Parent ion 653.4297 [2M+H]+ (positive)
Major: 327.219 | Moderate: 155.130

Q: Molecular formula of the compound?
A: C19H26N4O
Q: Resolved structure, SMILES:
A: CC(C)c1nnc(CNC(=O)CC2CCc3ccccc3C2)n1C
Q: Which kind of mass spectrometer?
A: Bruker timsTOF Pro 2
Q: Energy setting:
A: 40 eV
Q: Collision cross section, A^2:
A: 243.5
